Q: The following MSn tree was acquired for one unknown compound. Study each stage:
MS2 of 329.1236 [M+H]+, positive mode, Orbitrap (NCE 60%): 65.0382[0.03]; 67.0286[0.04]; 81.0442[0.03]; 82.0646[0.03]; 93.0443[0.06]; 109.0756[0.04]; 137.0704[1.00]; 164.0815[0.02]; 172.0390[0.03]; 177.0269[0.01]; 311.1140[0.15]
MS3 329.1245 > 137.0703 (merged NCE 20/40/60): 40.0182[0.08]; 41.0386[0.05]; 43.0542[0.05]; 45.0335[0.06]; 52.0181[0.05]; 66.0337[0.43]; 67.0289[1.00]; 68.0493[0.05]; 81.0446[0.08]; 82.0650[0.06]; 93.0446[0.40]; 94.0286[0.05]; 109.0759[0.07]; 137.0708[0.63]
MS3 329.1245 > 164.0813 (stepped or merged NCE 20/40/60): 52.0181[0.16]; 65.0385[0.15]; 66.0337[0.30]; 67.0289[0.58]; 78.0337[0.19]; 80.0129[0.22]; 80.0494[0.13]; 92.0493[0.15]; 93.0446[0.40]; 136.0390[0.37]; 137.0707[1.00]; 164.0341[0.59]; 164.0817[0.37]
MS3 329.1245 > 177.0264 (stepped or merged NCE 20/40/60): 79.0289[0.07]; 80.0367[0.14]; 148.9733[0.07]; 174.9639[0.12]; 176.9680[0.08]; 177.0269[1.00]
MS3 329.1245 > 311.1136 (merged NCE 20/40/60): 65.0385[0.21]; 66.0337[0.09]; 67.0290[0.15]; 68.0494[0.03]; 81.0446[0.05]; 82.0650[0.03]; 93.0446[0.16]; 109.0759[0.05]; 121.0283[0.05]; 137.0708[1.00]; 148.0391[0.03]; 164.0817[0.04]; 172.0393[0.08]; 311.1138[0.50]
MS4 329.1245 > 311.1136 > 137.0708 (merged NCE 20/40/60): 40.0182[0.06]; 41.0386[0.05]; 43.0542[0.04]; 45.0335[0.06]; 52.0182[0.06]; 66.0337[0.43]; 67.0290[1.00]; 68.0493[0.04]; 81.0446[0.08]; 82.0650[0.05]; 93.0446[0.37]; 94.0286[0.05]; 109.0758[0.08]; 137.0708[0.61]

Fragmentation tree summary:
C16H17N4O4+ -(C8H7NO3)-> C8H10N3O+
C16H17N4O4+ -(H2O)-> C16H15N4O3+
So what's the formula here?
C16H16N4O4
Can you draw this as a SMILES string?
O=C(Nc1ccc2c(c1)OCO2)c1cc(N2CCOCC2)ncn1
